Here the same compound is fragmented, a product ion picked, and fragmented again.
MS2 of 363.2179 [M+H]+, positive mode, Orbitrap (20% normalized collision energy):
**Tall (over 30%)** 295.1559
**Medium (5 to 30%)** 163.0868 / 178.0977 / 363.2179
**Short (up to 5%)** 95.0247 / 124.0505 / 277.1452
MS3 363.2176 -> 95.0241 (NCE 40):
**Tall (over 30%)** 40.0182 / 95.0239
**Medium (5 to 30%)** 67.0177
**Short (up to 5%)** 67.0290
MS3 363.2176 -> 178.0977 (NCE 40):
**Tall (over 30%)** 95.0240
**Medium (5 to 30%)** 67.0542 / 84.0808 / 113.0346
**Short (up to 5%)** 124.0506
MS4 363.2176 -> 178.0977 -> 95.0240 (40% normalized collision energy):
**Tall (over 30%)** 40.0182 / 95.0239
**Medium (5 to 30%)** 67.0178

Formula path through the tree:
C22H27N4O+ -(C18H24N2)-> C4H3N2O+
C22H27N4O+ -(C13H15N)-> C9H12N3O+ -(C5H9N)-> C4H3N2O+
Q: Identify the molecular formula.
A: C22H26N4O
Q: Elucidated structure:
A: O=C(c1ccnn1C1CCCC1)N1CCC(c2c[nH]c3ccccc23)CC1
